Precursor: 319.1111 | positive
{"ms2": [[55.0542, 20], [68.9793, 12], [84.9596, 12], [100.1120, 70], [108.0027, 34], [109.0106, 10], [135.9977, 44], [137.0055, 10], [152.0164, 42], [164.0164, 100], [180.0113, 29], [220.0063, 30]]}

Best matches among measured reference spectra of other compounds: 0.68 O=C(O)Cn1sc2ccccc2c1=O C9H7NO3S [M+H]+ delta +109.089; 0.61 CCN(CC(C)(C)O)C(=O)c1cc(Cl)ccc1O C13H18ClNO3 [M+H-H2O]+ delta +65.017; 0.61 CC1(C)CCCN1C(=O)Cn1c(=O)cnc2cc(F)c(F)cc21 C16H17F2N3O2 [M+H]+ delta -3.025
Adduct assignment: [M+H]+
Candidate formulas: C16H18N2O3S (0.0 ppm), C9H21ClFN4O3P (+4.5 ppm), C18H19ClO3 (+4.9 ppm); 33 CHNOPSFCl formulas within 5 ppm
Neutral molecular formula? C16H18N2O3S
MS2 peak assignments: 220.0063 C10H6NO3S+, 180.0113 C8H6NO2S+, 164.0164 C8H6NOS+, 152.0164 C7H6NOS+, 100.1120 C6H14N+
Predicted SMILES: CC1CCCCN1C(=O)Cn1c(=O)sc2ccccc2c1=O
Which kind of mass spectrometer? Orbitrap ID-X, MSn scans merged into one pseudo-MS2
Energy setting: merged NCE 20/30/40/60
